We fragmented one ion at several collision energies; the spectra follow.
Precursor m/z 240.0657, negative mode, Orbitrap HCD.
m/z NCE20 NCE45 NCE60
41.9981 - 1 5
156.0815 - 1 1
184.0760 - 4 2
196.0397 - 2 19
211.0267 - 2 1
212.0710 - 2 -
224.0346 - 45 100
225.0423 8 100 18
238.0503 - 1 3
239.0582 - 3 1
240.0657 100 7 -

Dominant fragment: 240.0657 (C14H10NO3-) at low energy, 224.0346 (C13H6NO3-) at high energy.
Question: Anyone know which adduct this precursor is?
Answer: [M-H]-
Question: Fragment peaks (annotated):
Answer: 225.0423 C13H7NO3-; 224.0346 C13H6NO3-; 196.0397 C12H6NO2-
Question: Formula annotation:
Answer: C14H11NO3
Question: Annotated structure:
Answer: O=C1C(=O)C2=C(NC(=O)C2(C)C)c2ccccc21
